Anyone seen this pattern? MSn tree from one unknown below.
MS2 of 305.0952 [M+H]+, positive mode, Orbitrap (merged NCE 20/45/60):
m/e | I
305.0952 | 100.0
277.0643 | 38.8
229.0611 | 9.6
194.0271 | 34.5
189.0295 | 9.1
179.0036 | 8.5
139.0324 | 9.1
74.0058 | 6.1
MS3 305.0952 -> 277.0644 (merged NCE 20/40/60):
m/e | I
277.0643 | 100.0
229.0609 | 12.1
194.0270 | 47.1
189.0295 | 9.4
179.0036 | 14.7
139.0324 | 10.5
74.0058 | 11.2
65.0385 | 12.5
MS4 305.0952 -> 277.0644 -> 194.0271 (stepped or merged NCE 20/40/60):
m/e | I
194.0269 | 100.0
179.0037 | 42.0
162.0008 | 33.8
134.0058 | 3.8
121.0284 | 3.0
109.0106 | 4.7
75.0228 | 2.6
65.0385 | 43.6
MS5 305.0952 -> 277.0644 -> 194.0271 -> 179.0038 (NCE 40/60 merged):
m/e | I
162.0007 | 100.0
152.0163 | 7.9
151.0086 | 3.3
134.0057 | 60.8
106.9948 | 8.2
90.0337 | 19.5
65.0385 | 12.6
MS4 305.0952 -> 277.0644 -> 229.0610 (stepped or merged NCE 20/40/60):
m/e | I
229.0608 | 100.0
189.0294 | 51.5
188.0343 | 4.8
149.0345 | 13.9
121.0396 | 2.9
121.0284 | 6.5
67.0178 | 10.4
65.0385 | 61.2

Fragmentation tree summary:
C15H17N2O3S+ -(C2H4)-> C13H13N2O3S+ -(CH4S)-> C12H9N2O3+
1. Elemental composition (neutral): C15H16N2O3S
2. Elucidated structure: CCOC(=O)c1ccc(Oc2cc(C)nc(SC)n2)cc1
3. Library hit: ethyl 4-(6-methyl-2-methylsulfanylpyrimidin-4-yl)oxybenzoate
